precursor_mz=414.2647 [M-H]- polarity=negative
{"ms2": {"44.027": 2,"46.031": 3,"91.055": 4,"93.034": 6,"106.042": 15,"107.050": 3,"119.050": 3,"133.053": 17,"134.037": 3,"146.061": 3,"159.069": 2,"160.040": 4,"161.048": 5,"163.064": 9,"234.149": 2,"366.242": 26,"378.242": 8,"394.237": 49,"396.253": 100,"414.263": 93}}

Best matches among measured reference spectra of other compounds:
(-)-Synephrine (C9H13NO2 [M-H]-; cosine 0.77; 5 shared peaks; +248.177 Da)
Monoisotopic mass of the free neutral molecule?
415.2723
Give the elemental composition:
C25H37NO4
Write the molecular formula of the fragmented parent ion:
C25H36NO4-
Note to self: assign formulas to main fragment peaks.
396.253 C25H34NO3-; 378.242 C25H32NO2-; 366.242 C24H32NO2-; 163.064 C9H9NO2-; 133.053 C8H7NO-; 106.042 C7H6O-; 93.034 C6H5O-; 91.055 C7H7-
Structure, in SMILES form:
OCc1cc(C(O)CNCCCCCCOCCCCc2ccccc2)ccc1O
Compound:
salmeterol
Which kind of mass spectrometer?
Orbitrap ID-X
Which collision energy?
merged NCE 20/30/60
